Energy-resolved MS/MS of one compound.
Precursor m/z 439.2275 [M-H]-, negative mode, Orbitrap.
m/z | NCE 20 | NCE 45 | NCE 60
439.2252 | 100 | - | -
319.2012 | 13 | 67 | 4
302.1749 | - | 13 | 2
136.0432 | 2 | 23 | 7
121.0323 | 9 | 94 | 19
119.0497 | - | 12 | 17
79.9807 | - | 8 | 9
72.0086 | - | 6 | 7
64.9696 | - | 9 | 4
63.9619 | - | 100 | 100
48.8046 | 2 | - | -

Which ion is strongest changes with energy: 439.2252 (C22H35N2O5S-) at the low end, 63.9619 (O2S-) at the high end.
Q: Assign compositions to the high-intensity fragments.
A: 319.2012 C18H27N2O3-, 302.1749 C18H24NO3-, 136.0432 C4H10NO2S-, 121.0323 C4H9O2S-, 119.0497 C8H7O-, 63.9619 O2S-
Q: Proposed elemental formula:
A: C22H36N2O5S
Q: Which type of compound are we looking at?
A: Carboxylic acids and derivatives / Amino acids, peptides, and analogues
Q: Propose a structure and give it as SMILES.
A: CCCCS(=O)(=O)NC(Cc1ccc(OCCCCC2CCNCC2)cc1)C(=O)O
Q: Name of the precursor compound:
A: tirofiban
